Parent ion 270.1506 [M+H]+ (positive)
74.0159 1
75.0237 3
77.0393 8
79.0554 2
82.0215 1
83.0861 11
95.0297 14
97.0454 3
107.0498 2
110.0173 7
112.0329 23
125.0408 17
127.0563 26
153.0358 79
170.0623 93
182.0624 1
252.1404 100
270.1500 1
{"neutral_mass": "269.1427", "formula": "C14H20FNO3", "smiles": "OC(C)(C)C(C)(C)NC(=O)c1ccc(F)c(OC)c1", "instrument": "Bruker timsTOF Pro 2", "collision_energy": "stepped 20/40/60 eV", "ccs": "162.3"}
